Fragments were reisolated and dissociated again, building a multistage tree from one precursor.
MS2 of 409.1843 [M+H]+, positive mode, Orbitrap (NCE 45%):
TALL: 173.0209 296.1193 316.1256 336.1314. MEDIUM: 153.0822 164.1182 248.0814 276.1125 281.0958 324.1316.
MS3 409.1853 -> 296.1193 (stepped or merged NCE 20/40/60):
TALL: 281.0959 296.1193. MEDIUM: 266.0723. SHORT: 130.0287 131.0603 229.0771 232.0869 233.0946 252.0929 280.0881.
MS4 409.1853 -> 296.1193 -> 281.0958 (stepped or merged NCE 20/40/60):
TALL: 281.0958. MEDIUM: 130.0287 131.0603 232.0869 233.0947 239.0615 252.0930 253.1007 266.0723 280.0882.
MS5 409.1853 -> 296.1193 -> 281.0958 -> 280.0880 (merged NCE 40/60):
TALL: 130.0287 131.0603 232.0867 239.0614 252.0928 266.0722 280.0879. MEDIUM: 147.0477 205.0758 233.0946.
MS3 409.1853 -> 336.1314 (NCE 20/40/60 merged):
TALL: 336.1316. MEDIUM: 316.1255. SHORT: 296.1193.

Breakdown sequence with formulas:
C20H24F3N4O2+ -(C3H9F2NO)-> C17H15FN3O+ -(CH3)-> C16H12FN3O+ -(H)-> C16H11FN3O+
C20H24F3N4O2+ -(C3H7NO)-> C17H17F3N3O+
1. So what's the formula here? C20H23F3N4O2
2. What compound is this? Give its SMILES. CCC(=O)NCc1nc2c(n1CC)CN(C(=O)c1ccccc1C(F)(F)F)CC2
